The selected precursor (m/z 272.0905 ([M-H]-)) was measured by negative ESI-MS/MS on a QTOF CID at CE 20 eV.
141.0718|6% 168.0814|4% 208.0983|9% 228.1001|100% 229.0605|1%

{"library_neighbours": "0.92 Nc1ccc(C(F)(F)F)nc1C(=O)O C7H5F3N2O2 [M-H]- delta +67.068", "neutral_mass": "273.0977", "candidate_formulas": "C13H14F3NO2 (+0.4 ppm), C8H20FN3O2S2 (-1.2 ppm), C11H11N7O2 (+1.3 ppm), C7H19N3O6S (-6.2 ppm), C13H17F2NOS (-7.7 ppm); 28 CHNOPSFCl formulas within 10 ppm", "formula": "C13H14F3NO2", "fragments": "228.1001 C12H13F3N-", "smiles": "O=C(O)c1ccc(CN2CCC(F)(F)CC2)cc1F"}
